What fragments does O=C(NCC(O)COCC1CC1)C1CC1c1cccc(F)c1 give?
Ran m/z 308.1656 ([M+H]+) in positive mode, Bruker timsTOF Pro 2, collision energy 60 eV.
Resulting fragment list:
Abundant (above 30% of base peak):
109.0451; 115.0546; 125.0387; 133.0453; 135.0609; 145.0450
Low abundance (below 5%):
83.0291; 92.0705; 99.0233; 162.0477; 163.0557; 173.0499
